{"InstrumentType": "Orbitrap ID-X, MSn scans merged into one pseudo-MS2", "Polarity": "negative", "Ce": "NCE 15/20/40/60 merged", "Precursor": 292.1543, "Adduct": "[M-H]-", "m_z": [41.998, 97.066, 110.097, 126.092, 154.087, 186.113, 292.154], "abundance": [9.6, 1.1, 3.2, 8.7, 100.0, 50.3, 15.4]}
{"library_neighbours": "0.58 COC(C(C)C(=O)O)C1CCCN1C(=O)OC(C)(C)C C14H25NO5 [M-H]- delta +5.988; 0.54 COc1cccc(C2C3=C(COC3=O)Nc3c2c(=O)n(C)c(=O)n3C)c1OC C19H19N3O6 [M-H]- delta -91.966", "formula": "C16H23NO4", "fragments": "186.113 C9H16NO3-, 154.087 C8H12NO2-, 126.092 C7H12NO-, 110.097 C7H12N-, 41.998 CNO-", "smiles": "CCCCCC(=O)NC(Cc1ccc(O)cc1)C(=O)OC", "name": "Defensamide"}
